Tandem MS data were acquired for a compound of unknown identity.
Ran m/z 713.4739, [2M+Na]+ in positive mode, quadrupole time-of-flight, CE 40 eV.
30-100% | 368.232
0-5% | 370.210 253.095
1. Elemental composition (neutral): C20H31N3O2
2. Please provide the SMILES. CCC(CC)N(CC)C(=O)NCC1CC(=O)N(C)C1c1ccccc1
